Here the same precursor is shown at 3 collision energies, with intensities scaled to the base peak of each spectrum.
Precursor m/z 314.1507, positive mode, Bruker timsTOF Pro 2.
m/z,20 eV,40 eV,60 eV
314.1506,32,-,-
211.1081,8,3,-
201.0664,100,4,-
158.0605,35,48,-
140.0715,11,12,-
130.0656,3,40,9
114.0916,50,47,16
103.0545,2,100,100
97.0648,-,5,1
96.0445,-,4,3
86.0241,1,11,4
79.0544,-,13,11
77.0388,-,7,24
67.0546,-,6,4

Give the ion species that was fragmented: [M+H]+
What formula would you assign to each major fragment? 201.0664 C11H9N2O2+, 158.0605 C10H8NO+, 140.0715 C7H10NO2+, 130.0656 C9H8N+, 114.0916 C6H12NO+, 79.0544 C6H7+, 77.0388 C6H5+
Which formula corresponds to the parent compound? C17H19N3O3
Give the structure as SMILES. c1ccccc1-c1nc(CNC(=O)N2C3CCC2COC3)co1
